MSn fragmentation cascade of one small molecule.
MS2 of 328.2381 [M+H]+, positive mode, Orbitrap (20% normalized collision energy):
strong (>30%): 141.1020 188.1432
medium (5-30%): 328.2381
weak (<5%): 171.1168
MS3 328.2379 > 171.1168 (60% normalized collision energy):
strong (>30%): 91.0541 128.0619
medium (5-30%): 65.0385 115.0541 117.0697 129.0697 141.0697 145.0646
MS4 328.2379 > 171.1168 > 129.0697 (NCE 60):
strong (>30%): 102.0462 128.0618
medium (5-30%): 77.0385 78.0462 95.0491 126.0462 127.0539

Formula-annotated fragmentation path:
C20H30N3O+ -(C7H15N3O)-> C13H15+ -(C3H6)-> C10H9+
FORMULA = C20H29N3O
SMILES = CN1CCCC(NC(=O)N2C3CCC2CC(c2ccccc2)C3)C1
NAME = (1R,3R,5S)-N-(1-methylpiperidin-3-yl)-3-phenyl-8-azabicyclo[3.2.1]octane-8-carboxamide
